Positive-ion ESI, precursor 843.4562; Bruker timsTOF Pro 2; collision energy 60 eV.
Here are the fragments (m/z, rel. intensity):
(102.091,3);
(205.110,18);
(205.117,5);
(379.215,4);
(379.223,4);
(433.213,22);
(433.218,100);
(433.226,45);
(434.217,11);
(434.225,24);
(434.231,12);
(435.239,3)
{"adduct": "[2M+Na]+", "formula": "C23H30N4O3", "fragments": "205.110 C10H13N4O+", "smiles": "COCc1nc2n(n1)CC(NC(=O)C1CC13CCOc1ccc(C(C)C)cc13)CC2"}
